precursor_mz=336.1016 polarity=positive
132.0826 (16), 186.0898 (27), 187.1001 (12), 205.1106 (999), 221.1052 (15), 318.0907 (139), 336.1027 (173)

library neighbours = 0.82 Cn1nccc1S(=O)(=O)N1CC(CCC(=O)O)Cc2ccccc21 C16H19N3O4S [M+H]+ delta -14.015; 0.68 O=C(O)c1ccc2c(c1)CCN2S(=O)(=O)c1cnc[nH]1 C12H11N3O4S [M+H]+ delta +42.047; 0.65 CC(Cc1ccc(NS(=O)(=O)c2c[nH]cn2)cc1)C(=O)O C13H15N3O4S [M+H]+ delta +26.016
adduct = [M+H]+
formula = C15H17N3O4S
precursor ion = C15H18N3O4S+
fragments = 318.0907 C15H16N3O3S+, 205.1106 C12H15NO2+
smiles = O=C(O)CCC1Cc2ccccc2N(S(=O)(=O)c2c[nH]cn2)C1
instrument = Bruker timsTOF Pro 2
collision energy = 20 eV
ccs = 169.7
